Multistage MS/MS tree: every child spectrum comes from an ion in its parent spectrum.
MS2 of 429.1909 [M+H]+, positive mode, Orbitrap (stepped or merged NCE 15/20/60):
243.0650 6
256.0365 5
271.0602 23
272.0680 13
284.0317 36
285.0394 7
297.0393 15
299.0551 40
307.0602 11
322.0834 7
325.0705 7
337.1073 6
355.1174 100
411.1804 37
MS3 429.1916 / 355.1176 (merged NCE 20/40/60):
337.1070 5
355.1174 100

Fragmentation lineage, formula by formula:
C24H29O7+, minus C4H10O gives C20H19O6+
{"formula": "C24H28O7", "smiles": "COc1c(O)cc2oc3cc(O)c(CC=C(C)C)c(O)c3c(=O)c2c1CCC(C)(C)O", "name": "Garcinone d"}
